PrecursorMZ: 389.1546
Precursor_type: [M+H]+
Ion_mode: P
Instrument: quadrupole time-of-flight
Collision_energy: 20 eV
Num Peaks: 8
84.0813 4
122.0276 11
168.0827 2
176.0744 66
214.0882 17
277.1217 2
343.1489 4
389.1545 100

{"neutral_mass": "388.1468", "formula": "C17H25FN2O5S", "precursor_ion": "C17H26FN2O5S+", "smiles": "CCS(=O)(=O)N1CCC(N(CCOc2ccccc2F)CC(=O)O)CC1"}
